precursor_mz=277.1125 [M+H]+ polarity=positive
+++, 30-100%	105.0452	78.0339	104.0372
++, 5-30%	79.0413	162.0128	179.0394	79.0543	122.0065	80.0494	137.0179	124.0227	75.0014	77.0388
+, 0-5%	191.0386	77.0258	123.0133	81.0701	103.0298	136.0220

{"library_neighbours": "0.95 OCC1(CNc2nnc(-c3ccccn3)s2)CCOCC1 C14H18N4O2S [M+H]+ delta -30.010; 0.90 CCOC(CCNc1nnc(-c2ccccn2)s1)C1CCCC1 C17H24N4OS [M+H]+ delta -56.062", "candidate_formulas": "C13H16N4OS (+2.7 ppm), C10H14F2N4O3 (+6.6 ppm), C7H16ClF3N6 (-9.0 ppm); 25 CHNOPSFCl formulas within 10 ppm", "formula": "C13H16N4OS", "fragments": "191.0386 C8H7N4S+, 179.0394 C7H7N4S+, 162.0128 C7H4N3S+, 137.0179 C6H5N2S+, 80.0494 C5H6N+, 79.0543 C6H7+, 79.0413 C5H5N+, 78.0339 C5H4N+", "smiles": "n1nc(NCC2CCOCC2)sc1-c1ccccn1", "instrument": "Bruker timsTOF Pro 2", "collision_energy": "60 eV", "ccs": "164.1"}
